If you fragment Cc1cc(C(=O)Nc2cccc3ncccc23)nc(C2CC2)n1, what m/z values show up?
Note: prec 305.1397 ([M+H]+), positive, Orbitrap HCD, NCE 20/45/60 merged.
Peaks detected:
> 30 %:
135.091 [C8H11N2+] 171.055 [C10H7N2O+] 305.139 [C18H17N4O+]
5–30 %:
68.049
